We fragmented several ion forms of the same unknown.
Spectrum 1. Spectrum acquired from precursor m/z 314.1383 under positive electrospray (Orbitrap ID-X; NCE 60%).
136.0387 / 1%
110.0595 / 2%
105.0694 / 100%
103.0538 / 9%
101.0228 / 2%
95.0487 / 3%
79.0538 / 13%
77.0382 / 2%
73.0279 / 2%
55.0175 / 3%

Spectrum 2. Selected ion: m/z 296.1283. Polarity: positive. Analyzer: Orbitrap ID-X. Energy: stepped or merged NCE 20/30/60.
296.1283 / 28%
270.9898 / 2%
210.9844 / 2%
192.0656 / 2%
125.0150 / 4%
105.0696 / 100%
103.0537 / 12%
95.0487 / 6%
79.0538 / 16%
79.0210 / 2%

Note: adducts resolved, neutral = 313.1310 from 314.1383 as [M+H]+, 313.1316 from 296.1283 as [M+H-H2O]+.
FORMULA: C18H19NO4
FRAGMENTS: from the [M+H-H2O]+ precursor, 105.0696 C8H9+; 103.0537 C8H7+; 95.0487 C6H7O+; 79.0538 C6H7+
SMILES: O=C(O)CCC(=O)Nc1cccc(OCCc2ccccc2)c1
